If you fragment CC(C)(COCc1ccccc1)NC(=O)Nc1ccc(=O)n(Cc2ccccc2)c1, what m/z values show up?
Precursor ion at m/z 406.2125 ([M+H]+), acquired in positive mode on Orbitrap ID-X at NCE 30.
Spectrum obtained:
<peaks>
91.0541 = 999 = C7H7+
180.1384 = 23 = C11H18NO+
181.1012 = 33
201.1021 = 158 = C12H13N2O+
227.0816 = 123 = C13H11N2O2+
244.1081 = 20 = C13H14N3O2+
406.2120 = 21 = C24H28N3O3+
</peaks>
